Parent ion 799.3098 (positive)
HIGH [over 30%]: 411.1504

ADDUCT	[2M+Na]+
FORMULA	C18H23F3N2O4
PRECURSOR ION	C36H46F6N4NaO8+
INSTRUMENT	Bruker timsTOF Pro 2
COLLISION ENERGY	60 eV
CCS	267.2
